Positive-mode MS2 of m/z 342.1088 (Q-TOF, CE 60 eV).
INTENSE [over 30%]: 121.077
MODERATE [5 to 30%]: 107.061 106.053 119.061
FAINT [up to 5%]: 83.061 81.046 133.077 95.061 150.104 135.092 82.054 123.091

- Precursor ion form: [M+H]+
- Formula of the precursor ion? C15H18F2N3O2S+
- Fragment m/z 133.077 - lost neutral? C7H9F2NO2S
- What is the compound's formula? C15H17F2N3O2S
- What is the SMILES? Cc1cc(S(=O)(=O)NCC2CCn3ccnc3C2)c(F)cc1F
- Exam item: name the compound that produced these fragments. 2,4-difluoro-N-({5H,6H,7H,8H-imidazo[1,2-a]pyridin-7-yl}methyl)-5-methylbenzene-1-sulfonamide
